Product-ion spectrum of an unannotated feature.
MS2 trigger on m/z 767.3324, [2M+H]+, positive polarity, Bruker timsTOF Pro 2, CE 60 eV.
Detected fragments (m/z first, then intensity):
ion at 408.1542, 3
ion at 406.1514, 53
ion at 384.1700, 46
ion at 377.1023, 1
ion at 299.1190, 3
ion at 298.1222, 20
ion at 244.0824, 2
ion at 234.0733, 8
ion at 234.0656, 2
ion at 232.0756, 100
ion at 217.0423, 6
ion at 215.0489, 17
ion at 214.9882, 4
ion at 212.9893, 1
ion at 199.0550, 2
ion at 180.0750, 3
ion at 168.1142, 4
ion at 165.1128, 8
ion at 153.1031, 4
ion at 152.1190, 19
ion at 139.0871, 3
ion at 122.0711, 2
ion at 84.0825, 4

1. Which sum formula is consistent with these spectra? C16H25N5O4S
2. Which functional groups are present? sulfonamide; urea; piperidine; pyrazole
3. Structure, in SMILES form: CC1(C)COc2c(S(=O)(=O)N3CCCC(N4CCNC4=O)C3)cnn2C1
